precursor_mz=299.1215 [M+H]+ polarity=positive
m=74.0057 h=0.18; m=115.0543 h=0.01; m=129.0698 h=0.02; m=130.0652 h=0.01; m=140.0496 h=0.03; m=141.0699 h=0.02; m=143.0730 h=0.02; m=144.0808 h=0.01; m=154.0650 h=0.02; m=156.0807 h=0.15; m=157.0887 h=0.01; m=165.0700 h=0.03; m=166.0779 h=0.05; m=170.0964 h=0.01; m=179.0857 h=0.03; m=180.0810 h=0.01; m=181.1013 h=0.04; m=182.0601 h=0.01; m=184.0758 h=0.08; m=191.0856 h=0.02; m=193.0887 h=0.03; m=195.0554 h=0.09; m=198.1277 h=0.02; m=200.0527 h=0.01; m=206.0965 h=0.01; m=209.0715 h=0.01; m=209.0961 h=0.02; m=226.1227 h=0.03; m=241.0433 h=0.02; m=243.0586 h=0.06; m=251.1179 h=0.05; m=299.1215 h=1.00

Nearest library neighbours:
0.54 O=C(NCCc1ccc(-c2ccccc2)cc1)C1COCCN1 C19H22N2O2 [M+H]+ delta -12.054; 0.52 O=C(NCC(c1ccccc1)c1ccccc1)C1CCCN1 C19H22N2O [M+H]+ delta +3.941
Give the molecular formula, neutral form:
C17H18N2OS
Please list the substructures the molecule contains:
thioether; benzene ring; pyrimidine
Any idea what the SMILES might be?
C1CCC2(C1)Cc1ccccc1-c1[nH]c(SC)nc(=O)c12
Instrument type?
Orbitrap ID-X
Which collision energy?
stepped or merged NCE 20/45/60
